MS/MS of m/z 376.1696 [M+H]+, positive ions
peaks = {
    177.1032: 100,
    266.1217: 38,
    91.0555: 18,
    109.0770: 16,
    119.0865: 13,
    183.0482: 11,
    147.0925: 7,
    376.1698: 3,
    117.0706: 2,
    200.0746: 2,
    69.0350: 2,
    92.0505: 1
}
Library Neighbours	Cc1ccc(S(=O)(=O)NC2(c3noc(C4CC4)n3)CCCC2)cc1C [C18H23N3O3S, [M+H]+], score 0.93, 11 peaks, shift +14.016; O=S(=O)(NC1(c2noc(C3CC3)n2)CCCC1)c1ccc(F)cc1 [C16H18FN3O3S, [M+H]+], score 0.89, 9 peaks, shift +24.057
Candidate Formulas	C10H27FN7O3PS (+1.5 ppm), C19H25N3O3S (+1.8 ppm), C13H28Cl2FN5O2 (+5.1 ppm), C15H27ClN5O2P (+8.6 ppm); 83 CHNOPSFCl formulas within 10 ppm
Formula	C19H25N3O3S
Precursor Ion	C19H26N3O3S+
Fragments	266.1217 C14H20NO2S+; 183.0482 C9H11O2S+; 177.1032 C10H13N2O+; 147.0925 C9H11N2+; 119.0865 C9H11+; 109.0770 C6H9N2+; 91.0555 C7H7+
Smiles	CCCc1ccc(S(=O)(=O)NC2(c3noc(C4CC4)n3)CCCC2)cc1
Name	N-[1-(5-cyclopropyl-1,2,4-oxadiazol-3-yl)cyclopentyl]-4-propylbenzene-1-sulfonamide
Instrument	Bruker timsTOF Pro 2
Collision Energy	stepped 20/40/60 eV
Ccs	191.7
